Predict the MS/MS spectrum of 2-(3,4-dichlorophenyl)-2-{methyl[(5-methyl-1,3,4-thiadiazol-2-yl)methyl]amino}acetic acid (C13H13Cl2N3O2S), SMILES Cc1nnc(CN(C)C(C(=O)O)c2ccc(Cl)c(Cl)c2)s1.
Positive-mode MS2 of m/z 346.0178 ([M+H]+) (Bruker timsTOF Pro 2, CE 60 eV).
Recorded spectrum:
111.000:100 146.977:44 174.972:23 167.998:12 139.006:9 75.024:4 101.017:4
